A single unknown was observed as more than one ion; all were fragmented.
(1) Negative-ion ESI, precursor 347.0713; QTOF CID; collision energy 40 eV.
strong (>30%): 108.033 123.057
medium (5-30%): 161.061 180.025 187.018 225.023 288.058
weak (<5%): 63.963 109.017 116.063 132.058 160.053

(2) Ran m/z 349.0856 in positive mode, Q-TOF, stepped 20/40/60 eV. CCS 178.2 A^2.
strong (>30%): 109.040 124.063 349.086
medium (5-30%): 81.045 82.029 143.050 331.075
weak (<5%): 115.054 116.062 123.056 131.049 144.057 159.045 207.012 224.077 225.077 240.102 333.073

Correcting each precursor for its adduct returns 348.0786 from 347.0713 as [M-H]-, 348.0783 from 349.0856 as [M+H]+.
{"formula": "C16H16N2O5S", "fragments": "from the [M+H]+ precursor, 331.075 C16H15N2O4S+, 143.050 C10H7O+, 124.063 C6H8N2O+, 109.040 C5H5N2O+, 81.045 C4H5N2+", "smiles": "COc1ccc(NS(=O)(=O)c2cc(C(=O)O)cc3c2CCC3)cn1", "name": "7-[(6-methoxypyridin-3-yl)sulfamoyl]-2,3-dihydro-1H-indene-5-carboxylic acid"}
